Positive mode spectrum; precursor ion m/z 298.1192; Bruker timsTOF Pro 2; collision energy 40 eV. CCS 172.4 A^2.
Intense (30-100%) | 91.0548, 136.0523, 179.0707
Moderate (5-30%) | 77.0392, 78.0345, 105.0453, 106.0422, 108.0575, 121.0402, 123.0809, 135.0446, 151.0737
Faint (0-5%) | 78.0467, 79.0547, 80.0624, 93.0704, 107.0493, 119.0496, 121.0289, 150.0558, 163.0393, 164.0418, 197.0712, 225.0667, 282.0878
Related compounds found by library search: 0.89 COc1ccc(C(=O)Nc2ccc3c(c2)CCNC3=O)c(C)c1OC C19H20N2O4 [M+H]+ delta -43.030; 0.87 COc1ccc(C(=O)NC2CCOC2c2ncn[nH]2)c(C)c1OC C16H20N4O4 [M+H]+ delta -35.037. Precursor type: [M+H]+. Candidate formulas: C9H21ClN5O2P (-0.7 ppm), C16H15N3O3 (+2.0 ppm), C11H15F4N3O2 (+6.3 ppm); 32 CHNOPSFCl formulas within 10 ppm. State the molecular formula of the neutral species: C16H15N3O3. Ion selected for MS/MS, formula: C16H16N3O3+. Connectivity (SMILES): c1(-c2noc(-c3ccc(OC)c(OC)c3C)n2)ccccn1.
